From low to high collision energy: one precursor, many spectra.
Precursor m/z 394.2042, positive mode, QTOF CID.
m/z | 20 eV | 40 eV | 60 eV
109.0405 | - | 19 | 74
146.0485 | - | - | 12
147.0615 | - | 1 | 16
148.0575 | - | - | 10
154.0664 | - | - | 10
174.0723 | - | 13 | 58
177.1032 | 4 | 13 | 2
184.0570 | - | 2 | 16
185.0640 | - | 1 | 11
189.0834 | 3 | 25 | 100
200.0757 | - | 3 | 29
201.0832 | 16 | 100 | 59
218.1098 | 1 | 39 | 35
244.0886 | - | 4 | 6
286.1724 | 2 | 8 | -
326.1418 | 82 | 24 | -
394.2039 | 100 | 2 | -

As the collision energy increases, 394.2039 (C22H25FN5O+) gives way to 189.0834 (C11H10FN2+) as the dominant ion.
1. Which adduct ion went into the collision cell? [M+H]+
2. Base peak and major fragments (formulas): 326.1418 C17H17FN5O+, 218.1098 C12H13FN3+, 201.0832 C12H10FN2+, 200.0757 C12H9FN2+, 189.0834 C11H10FN2+, 185.0640 C12H8FN+, 184.0570 C12H7FN+, 177.1032 C10H13N2O+
3. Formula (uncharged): C22H24FN5O
4. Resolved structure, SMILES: n1c(C(=O)N2CCc3c(ncn3-c3ccc(F)cc3)C2)cc(C)n1C(C)C1CC1
